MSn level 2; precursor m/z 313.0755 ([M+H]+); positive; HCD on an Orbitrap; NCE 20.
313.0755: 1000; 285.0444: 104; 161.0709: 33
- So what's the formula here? C15H12N4O2S
- Sum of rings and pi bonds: 12
- 2D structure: CCOc1cccc(-c2nn3c(-c4ccco4)nnc3s2)c1
